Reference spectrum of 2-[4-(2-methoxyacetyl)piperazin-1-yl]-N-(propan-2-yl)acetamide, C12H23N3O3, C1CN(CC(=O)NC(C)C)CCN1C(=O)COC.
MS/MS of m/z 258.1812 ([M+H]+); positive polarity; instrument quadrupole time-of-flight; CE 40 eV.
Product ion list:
strong (>30%): 171.113 [C8H15N2O2+] 111.092 [C6H11N2+] 82.065 [C5H8N+] 116.071 [C5H10NO2+] 142.087 [C7H12NO2+] 99.092 [C5H11N2+] 98.084 [C5H10N2+] 97.076 [C5H9N2+]
medium (5-30%): 84.081 [C5H10N+] 70.065 [C4H8N+] 83.060 [C4H7N2+] 85.076 [C4H9N2+] 68.049 [C4H6N+]
